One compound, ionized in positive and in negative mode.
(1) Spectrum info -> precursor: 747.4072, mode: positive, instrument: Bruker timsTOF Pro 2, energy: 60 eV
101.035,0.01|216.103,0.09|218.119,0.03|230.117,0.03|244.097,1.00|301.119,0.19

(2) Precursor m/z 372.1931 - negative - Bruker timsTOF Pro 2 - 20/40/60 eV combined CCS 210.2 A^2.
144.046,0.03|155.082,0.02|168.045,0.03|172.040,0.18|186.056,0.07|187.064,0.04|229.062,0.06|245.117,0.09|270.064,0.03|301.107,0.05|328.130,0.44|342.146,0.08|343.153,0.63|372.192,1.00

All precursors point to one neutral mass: 373.2000 from 747.4072 as [2M+H]+; 373.2004 from 372.1931 as [M-H]-.
Q: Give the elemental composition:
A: C20H27N3O4
Q: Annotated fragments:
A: from the [2M+H]+ precursor, 301.119 C16H17N2O4+; 244.097 C14H14NO3+; 230.117 C14H16NO2+; 216.103 C13H14NO2+
Q: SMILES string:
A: CCOc1cc2c(c3[nH]c(C(=O)NCC(=O)NC(C)(C)C)cc13)OC(C)C2
